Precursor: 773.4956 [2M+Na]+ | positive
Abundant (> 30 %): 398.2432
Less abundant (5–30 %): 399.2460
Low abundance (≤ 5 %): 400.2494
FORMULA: C21H33N3O3
RDBE: 7
INSTRUMENT: Bruker timsTOF Pro 2
COLLISION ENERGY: 40 eV
CCS: 282.0
